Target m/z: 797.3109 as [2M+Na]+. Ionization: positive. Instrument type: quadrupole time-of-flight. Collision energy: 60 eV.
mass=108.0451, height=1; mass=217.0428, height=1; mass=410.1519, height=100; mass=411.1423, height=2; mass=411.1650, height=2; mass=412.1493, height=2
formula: C20H25N3O3S
smiles: Cc1c[nH]cc1C(=O)N1CCOC2(CCS(=O)(=Nc3ccccc3)CC2)C1
name: 4-(4-methyl-1H-pyrrole-3-carbonyl)-9-(phenylimino)-1-oxa-9lambda6-thia-4-azaspiro[5.5]undecan-9-one
